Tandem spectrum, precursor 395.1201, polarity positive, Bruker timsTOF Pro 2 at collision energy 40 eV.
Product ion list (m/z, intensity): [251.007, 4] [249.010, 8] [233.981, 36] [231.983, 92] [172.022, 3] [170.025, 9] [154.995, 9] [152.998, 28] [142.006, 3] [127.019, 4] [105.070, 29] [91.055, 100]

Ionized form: [M+H]+. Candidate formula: C19H23ClN2O3S. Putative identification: 4-chloro-3-methanesulfonamido-N-(3-methyl-2-phenylbutyl)benzamide. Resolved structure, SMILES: CC(C)C(CNC(=O)c1ccc(Cl)c(NS(C)(=O)=O)c1)c1ccccc1.
